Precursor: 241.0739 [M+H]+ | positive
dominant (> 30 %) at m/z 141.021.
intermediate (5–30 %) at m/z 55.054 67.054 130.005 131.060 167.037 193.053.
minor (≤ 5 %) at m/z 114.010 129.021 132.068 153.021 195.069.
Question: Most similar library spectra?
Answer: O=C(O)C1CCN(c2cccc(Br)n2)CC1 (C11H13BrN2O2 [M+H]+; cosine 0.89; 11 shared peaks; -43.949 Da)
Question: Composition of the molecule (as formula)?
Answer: C11H13ClN2O2
Question: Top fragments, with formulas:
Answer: 193.053 C10H10ClN2+, 167.037 C8H8ClN2+, 141.021 C6H6ClN2+, 131.060 C8H7N2+, 55.054 C4H7+
Question: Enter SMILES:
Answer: O=C(O)C1CCN(c2ccc(Cl)cn2)CC1
Question: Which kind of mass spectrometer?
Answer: Orbitrap ID-X
Question: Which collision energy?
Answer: NCE 60
